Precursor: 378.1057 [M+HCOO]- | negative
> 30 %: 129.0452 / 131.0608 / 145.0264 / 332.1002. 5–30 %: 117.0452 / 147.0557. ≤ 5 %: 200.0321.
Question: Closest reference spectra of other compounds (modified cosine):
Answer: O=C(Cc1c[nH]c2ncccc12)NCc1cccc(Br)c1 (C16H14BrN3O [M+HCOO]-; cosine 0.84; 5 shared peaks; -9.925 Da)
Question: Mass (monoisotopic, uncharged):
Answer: 333.1089
Question: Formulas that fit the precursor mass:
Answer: C16H22Cl2FNO (+3.8 ppm), C17H14F3N3O (-4.2 ppm), C9H24ClN5O2S2 (+4.5 ppm); 34 CHNOPSFCl formulas within 5 ppm
Question: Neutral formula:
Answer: C17H14F3N3O
Question: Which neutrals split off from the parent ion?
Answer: CH2O2 (formic acid from the adduct) to 332.1002
Question: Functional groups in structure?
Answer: amide, benzene ring, pyridine, trifluoromethyl
Question: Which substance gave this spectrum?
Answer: 2-{1H-PYRROLO[2,3-B]PYRIDIN-3-YL}-N-{[4-(TRIFLUOROMETHYL)PHENYL]METHYL}ACETAMIDE
Question: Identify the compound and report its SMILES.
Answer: O=C(Cc1c[nH]c2ncccc12)NCc1ccc(C(F)(F)F)cc1
Question: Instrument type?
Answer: Orbitrap ID-X, MSn scans merged into one pseudo-MS2
Question: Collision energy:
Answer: NCE 15/20/40/60 merged
